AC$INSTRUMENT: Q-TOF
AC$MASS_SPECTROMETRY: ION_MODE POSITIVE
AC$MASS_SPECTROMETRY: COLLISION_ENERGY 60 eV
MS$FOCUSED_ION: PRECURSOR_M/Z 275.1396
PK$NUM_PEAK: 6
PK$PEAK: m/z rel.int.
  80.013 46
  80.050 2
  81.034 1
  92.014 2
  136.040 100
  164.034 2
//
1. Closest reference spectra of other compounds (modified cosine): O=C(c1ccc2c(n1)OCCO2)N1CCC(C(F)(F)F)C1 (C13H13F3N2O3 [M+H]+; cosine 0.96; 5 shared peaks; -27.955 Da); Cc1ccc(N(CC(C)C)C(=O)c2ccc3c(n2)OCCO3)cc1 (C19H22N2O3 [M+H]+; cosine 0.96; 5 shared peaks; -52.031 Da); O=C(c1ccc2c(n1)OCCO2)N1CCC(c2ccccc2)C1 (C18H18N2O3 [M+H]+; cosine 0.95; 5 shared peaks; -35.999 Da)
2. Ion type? [M+H]+
3. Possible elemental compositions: C12H19FN2O4 (-2.0 ppm), C15H18N2O3 (+2.1 ppm), C13H20F2N2S (+2.9 ppm); 18 CHNOPSFCl formulas within 10 ppm
4. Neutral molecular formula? C15H18N2O3
5. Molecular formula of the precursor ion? C15H19N2O3+
6. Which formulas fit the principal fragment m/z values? 136.040 C7H6NO2+; 80.013 C4H2NO+
7. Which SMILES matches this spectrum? O=C(c1ccc2c(n1)OCCO2)N1CCC2CCCC21
8. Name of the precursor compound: rac-(3aR,6aR)-1-{2H,3H-[1,4]dioxino[2,3-b]pyridine-6-carbonyl}-octahydrocyclopenta[b]pyrrole
